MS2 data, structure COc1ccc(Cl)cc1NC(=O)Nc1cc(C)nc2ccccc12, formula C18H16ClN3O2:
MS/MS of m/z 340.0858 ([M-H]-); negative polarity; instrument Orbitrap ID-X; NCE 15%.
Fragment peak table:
mzs <- c(140.999, 156.022, 157.077, 340.086)
intensities <- c(3, 22, 100, 3)
ion <- c(NA, "C7H7ClNO-", "C10H9N2-", "C18H15ClN3O2-")
